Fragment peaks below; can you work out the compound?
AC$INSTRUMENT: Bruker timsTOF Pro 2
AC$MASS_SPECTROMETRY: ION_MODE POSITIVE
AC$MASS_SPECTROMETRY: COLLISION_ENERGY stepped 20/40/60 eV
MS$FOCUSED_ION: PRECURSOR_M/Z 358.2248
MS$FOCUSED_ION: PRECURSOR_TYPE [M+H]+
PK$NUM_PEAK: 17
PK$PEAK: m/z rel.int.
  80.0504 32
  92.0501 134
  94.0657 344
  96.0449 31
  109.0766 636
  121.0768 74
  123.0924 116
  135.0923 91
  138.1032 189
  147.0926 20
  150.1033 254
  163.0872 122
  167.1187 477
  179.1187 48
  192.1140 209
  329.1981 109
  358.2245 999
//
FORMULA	C19H27N5O2
SMILES	COCCN(Cc1cccnc1)C(=O)C1CNCC1c1cnn(C)c1C
